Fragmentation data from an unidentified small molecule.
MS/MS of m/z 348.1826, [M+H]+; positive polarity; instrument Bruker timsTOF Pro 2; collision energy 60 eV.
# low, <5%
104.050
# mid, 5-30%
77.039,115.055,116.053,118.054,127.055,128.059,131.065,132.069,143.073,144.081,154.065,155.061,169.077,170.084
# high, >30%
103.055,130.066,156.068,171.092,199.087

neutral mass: 347.1746
precursor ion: C20H22N5O+
diagnostic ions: 77.039 = phenyl
formula: C20H21N5O
rdbe: 13
groups: amide; benzene ring; pyrrolidine; pyrazole; pyrimidine
smiles: Cc1cc(C)n(-c2ccc(C(=O)N3CCC(c4ncccn4)C3)cc2)n1
name: 2-{1-[4-(3,5-dimethyl-1H-pyrazol-1-yl)benzoyl]pyrrolidin-3-yl}pyrimidine
